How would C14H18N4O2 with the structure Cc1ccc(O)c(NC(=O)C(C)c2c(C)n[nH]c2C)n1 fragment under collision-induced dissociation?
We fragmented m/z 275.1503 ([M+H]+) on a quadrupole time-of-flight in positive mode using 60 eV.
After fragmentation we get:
**Dominant (above 30% of base peak)** 123.0924 125.0716
**Intermediate (5-30%)** 80.0504 82.0657 97.0764 107.0609 108.0450 108.0685
**Minor (below 5%)** 67.0424 92.0373 94.0658 95.0608
CCS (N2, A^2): 163.9
